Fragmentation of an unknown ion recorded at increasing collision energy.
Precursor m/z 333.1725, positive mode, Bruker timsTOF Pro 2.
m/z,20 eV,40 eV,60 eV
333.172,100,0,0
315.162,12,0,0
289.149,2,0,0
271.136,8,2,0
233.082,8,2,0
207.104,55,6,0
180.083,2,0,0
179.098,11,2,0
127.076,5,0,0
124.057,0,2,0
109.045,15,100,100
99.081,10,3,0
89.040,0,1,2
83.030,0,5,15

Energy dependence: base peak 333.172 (C17H22FN4O2+) at low CE -> 109.045 (C7H6F+) at high CE.
Which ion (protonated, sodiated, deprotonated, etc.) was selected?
[M+H]+
Formula:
C17H21FN4O2
Annotated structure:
c1ccc(F)c(Cn2nnc(NC(=O)C3CCCOC3C)c2C)c1
